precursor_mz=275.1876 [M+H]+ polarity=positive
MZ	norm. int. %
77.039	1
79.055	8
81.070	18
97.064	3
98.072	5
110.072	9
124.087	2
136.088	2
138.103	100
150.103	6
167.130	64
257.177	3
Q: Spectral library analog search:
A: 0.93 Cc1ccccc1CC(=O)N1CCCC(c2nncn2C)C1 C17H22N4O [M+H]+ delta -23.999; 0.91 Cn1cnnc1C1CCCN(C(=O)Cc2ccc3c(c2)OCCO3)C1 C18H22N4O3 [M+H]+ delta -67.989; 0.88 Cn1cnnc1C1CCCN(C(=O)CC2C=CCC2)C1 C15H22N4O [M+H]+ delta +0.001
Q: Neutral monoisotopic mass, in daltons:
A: 274.1794
Q: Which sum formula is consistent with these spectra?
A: C15H22N4O
Q: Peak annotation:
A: 167.130 C8H15N4+, 138.103 C7H12N3+, 81.070 C6H9+
Q: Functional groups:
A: amide, piperidine
Q: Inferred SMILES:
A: Cn1cnnc1C1CCCN(C(=O)C2CC=CCC2)C1
Q: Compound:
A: 1-(cyclohex-3-ene-1-carbonyl)-3-(4-methyl-4H-1,2,4-triazol-3-yl)piperidine
Q: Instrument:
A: Bruker timsTOF Pro 2
Q: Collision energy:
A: 40 eV
Q: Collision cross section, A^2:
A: 165.3
